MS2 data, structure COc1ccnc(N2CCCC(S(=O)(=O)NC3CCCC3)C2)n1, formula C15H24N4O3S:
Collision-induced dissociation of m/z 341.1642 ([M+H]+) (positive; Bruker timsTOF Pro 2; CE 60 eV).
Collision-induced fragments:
"peak_mz","relative abundance","label"
"81.0452","0.048","C4H5N2+"
"82.0296","0.084",""
"95.0610","0.225",""
"108.0450","0.123",""
"109.0403","0.921","C5H5N2O+"
"123.0924","0.060",""
"132.0567","0.044","C7H6N3+"
"136.0519","0.067","C6H6N3O+"
"138.0674","0.425","C6H8N3O+"
"148.0519","0.085","C7H6N3O+"
"149.0594","0.084",""
"150.0674","0.270","C7H8N3O+"
"162.0670","0.041","C8H8N3O+"
"163.0745","0.037",""
"164.0829","1.000","C8H10N3O+"
"176.0831","0.074","C9H10N3O+"
"178.0983","0.175","C9H12N3O+"
"192.1142","0.326","C10H14N3O+"
